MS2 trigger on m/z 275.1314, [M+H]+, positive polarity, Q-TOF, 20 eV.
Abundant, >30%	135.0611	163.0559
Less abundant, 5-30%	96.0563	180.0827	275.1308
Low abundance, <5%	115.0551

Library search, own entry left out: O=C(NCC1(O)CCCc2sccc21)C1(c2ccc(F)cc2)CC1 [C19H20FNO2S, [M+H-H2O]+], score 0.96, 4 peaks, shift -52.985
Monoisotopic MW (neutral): 274.1230
What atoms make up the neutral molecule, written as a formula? C14H15FN4O
Q: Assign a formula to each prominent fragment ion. 180.0827 C10H11FNO+; 163.0559 C10H8FO+; 135.0611 C9H8F+
What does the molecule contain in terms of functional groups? amide; benzene ring; aryl fluoride
Name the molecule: 1-(2-fluorophenyl)-N-[1-(1H-1,2,4-triazol-3-yl)ethyl]cyclopropane-1-carboxamide
SMILES: CC(NC(=O)C1(c2ccccc2F)CC1)c1nc[nH]n1
